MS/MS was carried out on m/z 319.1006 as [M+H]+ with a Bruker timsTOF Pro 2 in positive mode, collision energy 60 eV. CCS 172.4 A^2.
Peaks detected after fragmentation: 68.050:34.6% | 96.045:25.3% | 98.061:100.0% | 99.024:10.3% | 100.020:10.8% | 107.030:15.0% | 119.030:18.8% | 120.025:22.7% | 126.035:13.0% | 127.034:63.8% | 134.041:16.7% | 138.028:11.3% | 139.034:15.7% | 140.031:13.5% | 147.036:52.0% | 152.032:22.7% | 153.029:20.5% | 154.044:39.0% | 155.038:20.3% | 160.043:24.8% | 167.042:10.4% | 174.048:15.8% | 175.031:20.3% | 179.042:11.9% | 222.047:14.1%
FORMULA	C15H12F2N4O2
SMILES	c1(F)cccc(F)c1-c1cc(NC(=O)c2oc(C)nc2C)n[nH]1
